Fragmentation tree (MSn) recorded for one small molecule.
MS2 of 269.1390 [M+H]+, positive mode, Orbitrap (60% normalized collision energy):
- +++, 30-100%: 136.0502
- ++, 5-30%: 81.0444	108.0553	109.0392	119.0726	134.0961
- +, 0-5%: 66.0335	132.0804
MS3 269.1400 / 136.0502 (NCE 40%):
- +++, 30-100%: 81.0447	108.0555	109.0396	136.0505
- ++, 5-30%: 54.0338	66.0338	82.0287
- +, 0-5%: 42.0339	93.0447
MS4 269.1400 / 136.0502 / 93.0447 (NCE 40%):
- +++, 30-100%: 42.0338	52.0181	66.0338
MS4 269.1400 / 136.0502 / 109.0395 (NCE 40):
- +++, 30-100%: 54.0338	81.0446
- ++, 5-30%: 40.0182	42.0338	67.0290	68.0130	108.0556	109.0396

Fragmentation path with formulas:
C15H17N4O+, minus C9H11N gives C6H6N3O+, minus CHNO gives C5H5N2+
C15H17N4O+, minus C9H11N gives C6H6N3O+, minus CHN gives C5H5N2O+
{"formula": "C15H16N4O", "smiles": "Cc1ccc2c(c1)CCN2C(=O)Nc1cnc(C)nc1"}
